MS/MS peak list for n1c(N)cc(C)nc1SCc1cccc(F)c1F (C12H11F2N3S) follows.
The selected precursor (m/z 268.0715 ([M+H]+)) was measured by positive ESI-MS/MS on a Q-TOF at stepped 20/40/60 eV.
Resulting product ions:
strong (>30%): 127.0364 [C7H5F2+] 268.0721 [C12H12F2N3S+]
medium (5-30%): 83.0608 101.0205 107.0299 [C7H4F+] 141.0365 [C5H7N3S+] 248.0658 [C12H11FN3S+]
weak (<5%): 77.0389 [C6H5+] 97.0642
